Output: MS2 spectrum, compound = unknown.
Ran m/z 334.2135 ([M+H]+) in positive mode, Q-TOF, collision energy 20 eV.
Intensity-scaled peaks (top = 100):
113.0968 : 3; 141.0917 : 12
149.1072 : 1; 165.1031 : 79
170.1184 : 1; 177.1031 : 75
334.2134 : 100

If [M+H]+ is correct, the neutral compound is 334.2135 - 1.0073 = 333.2062 Da.
18 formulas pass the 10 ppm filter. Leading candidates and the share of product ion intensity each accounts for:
C16H32NO4P -2.0 ppm, 100%
C17H32ClNO3 -2.5 ppm, 100%
C18H27N3O3 +2.9 ppm, 100%
Result: C18H27N3O3 (+2.9 ppm, RDBE 7). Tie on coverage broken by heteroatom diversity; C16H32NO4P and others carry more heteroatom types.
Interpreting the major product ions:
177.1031 C10H13N2O+, loss of C8H15NO2
165.1031 C9H13N2O+, loss of C9H15NO2
141.0917 C8H13O2+, loss of C10H15N3O
Which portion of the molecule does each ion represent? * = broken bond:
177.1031 *Cc1cccnc1N1CCOCC1
165.1031 *c1cccnc1N1CCOCC1
141.0917 *C(=O)C1CCCOC1CC
Name: 2-ethyl-N-{[2-(morpholin-4-yl)pyridin-3-yl]methyl}oxane-3-carboxamide; Formula: C18H27N3O3; SMILES: CCC1OCCCC1C(=O)NCc1cccnc1N1CCOCC1
